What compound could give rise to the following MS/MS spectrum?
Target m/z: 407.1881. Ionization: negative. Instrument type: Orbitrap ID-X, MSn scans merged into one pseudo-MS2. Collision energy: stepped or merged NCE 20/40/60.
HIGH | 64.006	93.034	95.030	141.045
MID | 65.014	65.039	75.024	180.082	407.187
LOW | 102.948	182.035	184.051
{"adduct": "[M-H]-", "fragments": "184.051 C10H6N3O-, 182.035 C10H4N3O-, 141.045 C9H5N2-, 95.030 C6H4F-, 93.034 C6H5O-, 75.024 C6H3-, 65.039 C5H5-", "formula": "C23H25FN4O2", "rdbe": "13", "smiles": "CCCN(CCC)C(=O)c1cnn(-c2ccccc2)c1NC(=O)c1cccc(F)c1", "name": "5-{[(3-fluorophenyl)carbonyl]amino}-1-phenyl-N,N-dipropyl-1H-pyrazole-4-carboxamide"}
